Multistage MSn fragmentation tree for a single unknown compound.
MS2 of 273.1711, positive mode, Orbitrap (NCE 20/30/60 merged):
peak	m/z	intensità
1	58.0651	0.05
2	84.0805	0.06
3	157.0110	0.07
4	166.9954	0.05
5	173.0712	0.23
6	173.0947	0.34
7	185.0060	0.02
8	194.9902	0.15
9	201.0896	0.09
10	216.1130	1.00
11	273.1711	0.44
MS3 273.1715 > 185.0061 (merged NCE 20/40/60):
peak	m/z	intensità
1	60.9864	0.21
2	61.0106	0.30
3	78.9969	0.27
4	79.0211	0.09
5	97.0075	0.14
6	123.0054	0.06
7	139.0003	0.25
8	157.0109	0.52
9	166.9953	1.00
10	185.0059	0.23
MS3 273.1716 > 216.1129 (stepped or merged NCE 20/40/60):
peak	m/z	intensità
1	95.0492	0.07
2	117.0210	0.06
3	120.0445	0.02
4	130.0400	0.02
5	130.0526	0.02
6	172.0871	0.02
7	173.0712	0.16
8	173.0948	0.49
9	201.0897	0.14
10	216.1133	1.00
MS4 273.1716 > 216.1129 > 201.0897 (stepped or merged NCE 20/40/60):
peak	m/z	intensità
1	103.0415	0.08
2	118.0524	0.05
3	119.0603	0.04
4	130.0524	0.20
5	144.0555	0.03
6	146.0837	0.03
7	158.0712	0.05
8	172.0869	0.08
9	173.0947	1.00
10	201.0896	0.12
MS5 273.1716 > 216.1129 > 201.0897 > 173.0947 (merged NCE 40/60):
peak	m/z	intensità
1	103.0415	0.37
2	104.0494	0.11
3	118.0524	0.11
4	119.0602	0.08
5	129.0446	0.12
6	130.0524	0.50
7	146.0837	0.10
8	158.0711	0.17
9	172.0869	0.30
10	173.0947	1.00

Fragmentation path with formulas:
C15H21N4O+ -(C3H7N)-> C12H14N3O+ -(CH3)-> C11H11N3O+ -(CO)-> C10H11N3+
So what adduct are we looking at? [M+H]+
From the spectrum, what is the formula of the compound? C15H20N4O
Which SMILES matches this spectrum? COc1ccc2nc(N3CCN(C)CC3)c(C)nc2c1
